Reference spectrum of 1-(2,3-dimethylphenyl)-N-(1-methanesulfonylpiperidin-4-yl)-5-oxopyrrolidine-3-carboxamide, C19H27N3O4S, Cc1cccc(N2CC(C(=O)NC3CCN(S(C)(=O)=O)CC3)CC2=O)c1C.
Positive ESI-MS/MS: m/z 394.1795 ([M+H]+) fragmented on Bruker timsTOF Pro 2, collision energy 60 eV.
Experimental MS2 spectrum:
77.0386:36[C6H5+] 79.0541:53 84.0808:52[C5H10N+] 91.0546:34[C7H7+] 103.0544:37[C8H7+] 105.0704:190[C8H9+] 107.0858:42[C8H11+] 134.0971:999[C9H12N+]
Collision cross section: 188.8
